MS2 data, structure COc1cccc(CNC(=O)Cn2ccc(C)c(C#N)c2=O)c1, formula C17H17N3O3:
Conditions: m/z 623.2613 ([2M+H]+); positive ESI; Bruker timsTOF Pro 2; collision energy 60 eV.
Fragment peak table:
LARGE (over 30%): 121.065 / 147.056 / 175.051. MEDIUM (5 to 30%): 119.061. SMALL (up to 5%): 91.055.
CCS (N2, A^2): 225.5
